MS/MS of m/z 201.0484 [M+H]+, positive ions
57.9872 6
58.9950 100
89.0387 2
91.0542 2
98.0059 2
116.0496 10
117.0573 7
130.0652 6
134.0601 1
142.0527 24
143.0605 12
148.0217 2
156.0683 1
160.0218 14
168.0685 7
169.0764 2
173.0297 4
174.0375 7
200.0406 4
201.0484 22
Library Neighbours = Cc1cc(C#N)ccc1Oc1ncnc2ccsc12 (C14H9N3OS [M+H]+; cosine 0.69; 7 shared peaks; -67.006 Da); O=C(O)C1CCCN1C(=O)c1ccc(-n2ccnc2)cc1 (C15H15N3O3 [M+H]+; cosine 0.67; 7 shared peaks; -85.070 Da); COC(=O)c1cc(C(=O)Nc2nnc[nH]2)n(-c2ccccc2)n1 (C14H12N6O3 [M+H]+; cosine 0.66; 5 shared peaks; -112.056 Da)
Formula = C11H8N2S
Fragments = 200.0406 C11H8N2S+, 117.0573 C8H7N+, 116.0496 C8H6N+
Class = Indoles and derivatives / Indoles
Smiles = c1ccc2c(-c3nccs3)c[nH]c2c1
Name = Camalexin
Reported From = Camelina sativa, Arabidopsis thaliana
Instrument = Orbitrap ID-X
Collision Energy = NCE 60%
